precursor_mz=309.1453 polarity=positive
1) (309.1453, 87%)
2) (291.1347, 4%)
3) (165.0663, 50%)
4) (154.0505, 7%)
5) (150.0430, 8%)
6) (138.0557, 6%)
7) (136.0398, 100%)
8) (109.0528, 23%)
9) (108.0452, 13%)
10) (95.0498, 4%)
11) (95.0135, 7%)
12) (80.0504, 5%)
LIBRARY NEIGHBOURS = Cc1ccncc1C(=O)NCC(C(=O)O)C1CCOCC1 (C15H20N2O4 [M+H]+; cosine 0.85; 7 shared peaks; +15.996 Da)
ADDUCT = [M+H]+
FORMULA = C15H20N2O5
SMILES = Cn1cc(C(=O)NCC(C(=O)O)C2CCOCC2)ccc1=O
INSTRUMENT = Bruker timsTOF Pro 2
COLLISION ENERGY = 20/40/60 eV combined
CCS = 180.3
